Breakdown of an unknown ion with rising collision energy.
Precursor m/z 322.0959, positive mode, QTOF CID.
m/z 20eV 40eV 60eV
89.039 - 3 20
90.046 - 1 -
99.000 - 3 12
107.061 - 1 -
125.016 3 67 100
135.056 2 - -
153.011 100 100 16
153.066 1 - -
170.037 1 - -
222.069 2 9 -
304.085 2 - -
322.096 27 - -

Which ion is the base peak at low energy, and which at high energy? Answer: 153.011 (C8H6ClO+) and 125.016 (C7H6Cl+), respectively.
ADDUCT: [M+H]+
FRAGMENTS: 153.011 C8H6ClO+, 125.016 C7H6Cl+, 89.039 C7H5+
FORMULA: C15H16ClN3O3
SMILES: C1OCC(Oc2cn[nH]c2)C1NC(=O)c1cc(Cl)ccc1C
